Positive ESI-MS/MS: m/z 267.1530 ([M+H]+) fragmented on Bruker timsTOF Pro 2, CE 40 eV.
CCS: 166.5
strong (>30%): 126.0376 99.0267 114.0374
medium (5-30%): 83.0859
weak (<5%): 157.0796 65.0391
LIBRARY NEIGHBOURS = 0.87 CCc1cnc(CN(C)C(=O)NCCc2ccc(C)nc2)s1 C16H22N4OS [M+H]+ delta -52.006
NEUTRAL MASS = 266.1453
CANDIDATE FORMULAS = C14H22N2OS (+1.7 ppm), C15H23O2P (+8.1 ppm), C16H20F2O (-9.4 ppm); 14 CHNOPSFCl formulas within 10 ppm
FORMULA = C14H22N2OS
PRECURSOR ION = C14H23N2OS+
FRAGMENTS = 157.0796 C7H13N2S+, 126.0376 C6H8NS+, 114.0374 C5H8NS+, 83.0859 C6H11+
SMILES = CCc1cnc(CN(C)C(=O)CC2CCCC2)s1
